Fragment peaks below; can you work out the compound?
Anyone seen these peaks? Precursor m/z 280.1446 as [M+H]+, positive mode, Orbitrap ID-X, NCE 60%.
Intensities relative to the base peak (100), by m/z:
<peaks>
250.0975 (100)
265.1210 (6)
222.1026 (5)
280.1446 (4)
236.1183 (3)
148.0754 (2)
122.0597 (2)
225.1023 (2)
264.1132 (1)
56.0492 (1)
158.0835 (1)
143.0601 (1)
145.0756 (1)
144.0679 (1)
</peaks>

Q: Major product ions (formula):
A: 265.1210 C16H15N3O+, 250.0975 C15H12N3O+, 222.1026 C14H12N3+
Q: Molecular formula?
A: C17H17N3O
Q: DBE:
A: 11
Q: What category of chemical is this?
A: Organic nitrogen compounds > Organonitrogen compounds > Amines
Q: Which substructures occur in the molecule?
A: methoxy; aniline nitrogen; benzene ring; pyrimidine
Q: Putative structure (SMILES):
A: n1c(C)nc(N(C)c2ccc(OC)cc2)c2ccccc12
Q: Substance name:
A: Verubulin
